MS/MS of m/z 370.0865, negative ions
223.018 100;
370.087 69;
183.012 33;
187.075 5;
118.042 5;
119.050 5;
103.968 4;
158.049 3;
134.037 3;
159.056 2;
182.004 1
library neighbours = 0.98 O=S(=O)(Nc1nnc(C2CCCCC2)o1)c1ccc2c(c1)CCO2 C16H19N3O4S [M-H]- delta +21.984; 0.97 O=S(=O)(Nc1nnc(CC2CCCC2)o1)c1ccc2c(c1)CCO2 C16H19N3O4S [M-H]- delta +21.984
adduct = [M-H]-
formula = C18H17N3O4S
precursor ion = C18H16N3O4S-
fragments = 223.018 C9H7N2O3S-, 183.012 C8H7O3S-, 119.050 C8H7O-
smiles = Cc1ccc(-c2nnc(NS(=O)(=O)c3ccc4c(c3)CCO4)o2)c(C)c1
instrument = Bruker timsTOF Pro 2
collision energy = 20/40/60 eV combined
ccs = 203.6
